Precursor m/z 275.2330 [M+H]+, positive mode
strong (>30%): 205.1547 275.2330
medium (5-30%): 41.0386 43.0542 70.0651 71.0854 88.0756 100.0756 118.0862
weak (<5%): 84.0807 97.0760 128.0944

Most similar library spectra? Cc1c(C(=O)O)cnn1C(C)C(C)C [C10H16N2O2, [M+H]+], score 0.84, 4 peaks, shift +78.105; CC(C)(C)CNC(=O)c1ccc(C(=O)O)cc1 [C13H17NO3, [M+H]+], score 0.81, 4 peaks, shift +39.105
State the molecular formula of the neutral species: C14H30N2O3
Ion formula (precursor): C14H31N2O3+
Assigned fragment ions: 205.1547 C9H21N2O3+; 100.0756 C5H10NO+; 71.0854 C5H11+
Proposed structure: CCC(C)(C)OCC(O)CN1CCN(CCO)CC1
Instrument: Orbitrap ID-X
Which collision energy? merged NCE 20/30/60
